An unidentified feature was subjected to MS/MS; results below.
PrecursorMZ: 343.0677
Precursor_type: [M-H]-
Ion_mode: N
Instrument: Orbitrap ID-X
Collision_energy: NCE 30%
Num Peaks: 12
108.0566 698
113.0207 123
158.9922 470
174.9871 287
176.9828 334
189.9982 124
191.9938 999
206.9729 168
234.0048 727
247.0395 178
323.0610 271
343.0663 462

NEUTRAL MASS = 344.0755
PRECURSOR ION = C13H13F2N4O3S-
FRAGMENTS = 323.0610 C13H12FN4O3S-; 234.0048 C8H6F2NO3S-; 191.9938 C6H4F2NO2S-; 176.9828 C6H3F2O2S-; 158.9922 C6H4FO2S-; 113.0207 C6H3F2-; 108.0566 C5H6N3-
NEUTRAL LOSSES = FH (hydrogen fluoride) to 323.0610
FORMULA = C13H14F2N4O3S
RDBE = 8
GROUPS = sulfonamide; benzene ring; aryl fluoride
SMILES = O=S(=O)(NCC1CCC(c2ncn[nH]2)O1)c1ccc(F)cc1F
NAME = 2,4-difluoro-N-{[(2R,5S)-5-(1H-1,2,4-triazol-5-yl)oxolan-2-yl]methyl}benzene-1-sulfonamide
